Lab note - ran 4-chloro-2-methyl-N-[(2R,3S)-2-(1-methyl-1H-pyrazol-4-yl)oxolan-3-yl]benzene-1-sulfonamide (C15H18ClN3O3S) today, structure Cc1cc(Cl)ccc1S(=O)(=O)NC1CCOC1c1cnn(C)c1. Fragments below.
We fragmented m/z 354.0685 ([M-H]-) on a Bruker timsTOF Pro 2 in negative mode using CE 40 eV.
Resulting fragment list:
{188.978, 1.00}
{203.989, 0.88}
{125.017, 0.77}
{354.068, 0.68}
{140.027, 0.17}
{170.967, 0.08}
{81.045, 0.07}
{262.075, 0.06}
{230.059, 0.05}
{141.011, 0.05}
{164.082, 0.04}
{229.042, 0.02}
{326.036, 0.02}
{150.012, 0.02}
{187.969, 0.02}
CCS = 176.9
